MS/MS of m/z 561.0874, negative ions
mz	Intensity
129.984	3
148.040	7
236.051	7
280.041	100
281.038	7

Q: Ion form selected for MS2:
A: [2M-H]-
Q: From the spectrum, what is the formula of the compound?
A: C11H11N3O4S
Q: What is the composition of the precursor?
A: C22H21N6O8S2-
Q: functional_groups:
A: carboxylic acid, aniline nitrogen, sulfonamide, benzene ring, pyrazole
Q: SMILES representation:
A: Cc1cc(NS(=O)(=O)c2cn[nH]c2)ccc1C(=O)O
Q: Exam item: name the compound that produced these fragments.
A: 2-methyl-4-(1H-pyrazole-4-sulfonamido)benzoic acid
Q: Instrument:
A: Bruker timsTOF Pro 2
Q: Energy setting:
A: stepped 20/40/60 eV
Q: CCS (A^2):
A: 213.0
